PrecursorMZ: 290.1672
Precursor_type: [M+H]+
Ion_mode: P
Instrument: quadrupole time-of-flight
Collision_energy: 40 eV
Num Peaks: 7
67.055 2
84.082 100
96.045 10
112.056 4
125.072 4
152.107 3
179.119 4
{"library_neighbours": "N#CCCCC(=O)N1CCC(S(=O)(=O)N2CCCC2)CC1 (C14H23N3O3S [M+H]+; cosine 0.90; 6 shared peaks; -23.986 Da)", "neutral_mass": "289.1590", "formula": "C16H20FN3O", "precursor_ion": "C16H21FN3O+", "fragments": "179.119 C10H15N2O+, 125.072 C6H9N2O+, 112.056 C6H7FN+, 96.045 C5H6NO+, 84.082 C5H10N+", "smiles": "N#CCCCC(=O)N1CCC(Nc2ccccc2F)CC1"}
